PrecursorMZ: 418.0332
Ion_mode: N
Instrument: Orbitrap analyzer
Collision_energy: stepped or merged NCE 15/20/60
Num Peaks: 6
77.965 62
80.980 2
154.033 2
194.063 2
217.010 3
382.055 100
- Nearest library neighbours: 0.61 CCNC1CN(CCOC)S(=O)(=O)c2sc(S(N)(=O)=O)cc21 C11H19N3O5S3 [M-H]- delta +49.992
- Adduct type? [M+Cl]-
- Empirical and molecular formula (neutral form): C12H21N3O5S3
- Identity: Brinzolamide
- Any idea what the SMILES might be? CCNC1CN(CCCOC)S(=O)(=O)c2sc(S(N)(=O)=O)cc21
